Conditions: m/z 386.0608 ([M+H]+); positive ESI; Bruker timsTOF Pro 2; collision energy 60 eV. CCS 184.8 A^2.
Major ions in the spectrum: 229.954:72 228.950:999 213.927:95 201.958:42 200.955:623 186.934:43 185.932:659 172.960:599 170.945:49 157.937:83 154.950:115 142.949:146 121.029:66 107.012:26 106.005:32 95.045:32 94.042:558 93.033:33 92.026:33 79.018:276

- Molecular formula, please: C16H20BrNO5
- Translate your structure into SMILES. CCCOc1c(Br)cc(C(=O)N2CCCC2C(=O)O)cc1OC
